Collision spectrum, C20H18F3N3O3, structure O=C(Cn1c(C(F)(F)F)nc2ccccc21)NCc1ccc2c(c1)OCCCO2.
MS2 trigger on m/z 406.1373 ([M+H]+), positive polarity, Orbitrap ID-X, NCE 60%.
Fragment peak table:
strong (>30%): 163.0752 [C10H11O2+]
medium (5-30%): 107.0487 [C7H7O+] 117.0695 [C9H9+] 135.0438 [C8H7O2+] 135.0801 [C9H11O+]
weak (<5%): 79.0538 [C6H7+] 123.0437 [C7H7O2+] 187.0477 [C8H6F3N2+]
